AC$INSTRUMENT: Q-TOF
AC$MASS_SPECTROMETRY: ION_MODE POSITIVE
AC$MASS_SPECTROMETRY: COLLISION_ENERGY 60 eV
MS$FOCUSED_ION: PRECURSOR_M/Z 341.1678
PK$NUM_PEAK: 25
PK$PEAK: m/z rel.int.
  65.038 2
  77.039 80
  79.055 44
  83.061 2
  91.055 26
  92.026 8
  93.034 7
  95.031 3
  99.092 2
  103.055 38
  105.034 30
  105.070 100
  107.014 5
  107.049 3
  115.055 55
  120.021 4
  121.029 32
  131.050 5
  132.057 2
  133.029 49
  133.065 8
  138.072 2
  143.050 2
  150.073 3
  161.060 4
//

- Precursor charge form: [M+H]+
- Calc. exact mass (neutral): 340.1598
- Empirical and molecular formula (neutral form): C17H22F2N2O3
- Main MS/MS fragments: 115.055 C9H7+; 105.070 C8H9+; 77.039 C3H6FO+
- Which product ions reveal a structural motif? 105.034 = benzoyl
- Structure, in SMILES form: C(O)C(F)(F)CN1CCN(C(=O)c2ccccc2OCC=C)CC1
